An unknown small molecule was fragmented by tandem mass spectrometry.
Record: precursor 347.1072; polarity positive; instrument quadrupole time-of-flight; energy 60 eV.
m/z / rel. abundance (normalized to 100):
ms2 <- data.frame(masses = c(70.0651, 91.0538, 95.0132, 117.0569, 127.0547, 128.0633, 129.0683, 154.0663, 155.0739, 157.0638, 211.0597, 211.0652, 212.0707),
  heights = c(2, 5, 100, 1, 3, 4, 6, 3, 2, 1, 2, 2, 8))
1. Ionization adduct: [M+H]+
2. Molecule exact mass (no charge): 346.0987
3. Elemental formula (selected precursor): C17H19N2O4S+
4. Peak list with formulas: 212.0707 C13H10NO2+; 95.0132 C5H3O2+; 91.0538 C7H7+
5. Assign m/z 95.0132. C5H3O2+
6. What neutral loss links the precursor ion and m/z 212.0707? C4H9NO2S
7. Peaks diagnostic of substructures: 91.0538 = benzyl/tropylium
8. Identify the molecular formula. C17H18N2O4S
9. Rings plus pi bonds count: 10
10. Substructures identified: amide, sulfonamide, benzene ring, pyrrolidine, furan
11. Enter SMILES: O=C(c1ccco1)N1CCc2cc(S(=O)(=O)N3CCCC3)ccc21
